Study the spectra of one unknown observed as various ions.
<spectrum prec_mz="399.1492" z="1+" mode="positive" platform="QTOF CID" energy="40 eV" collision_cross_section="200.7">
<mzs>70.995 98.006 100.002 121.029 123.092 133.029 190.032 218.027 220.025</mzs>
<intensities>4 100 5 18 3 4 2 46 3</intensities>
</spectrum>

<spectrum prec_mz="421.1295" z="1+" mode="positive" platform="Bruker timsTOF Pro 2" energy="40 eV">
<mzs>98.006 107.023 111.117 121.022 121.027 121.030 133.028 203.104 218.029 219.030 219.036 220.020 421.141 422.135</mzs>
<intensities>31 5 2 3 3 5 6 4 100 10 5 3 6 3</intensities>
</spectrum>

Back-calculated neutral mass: 398.1419 from 399.1492 as [M+H]+; 398.1403 from 421.1295 as [M+Na]+.
- Formula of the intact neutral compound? C20H22N4O3S
- What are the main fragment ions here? from the [M+Na]+ precursor, 218.029 C11H8NO2S+, 133.028 C8H5O2+, 107.023 C5H3N2O+, 98.006 C4H4NS+
- 2D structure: Cc1nc(C2(NC(=O)c3ccc(OCc4cscn4)cc3)CCCCC2)no1
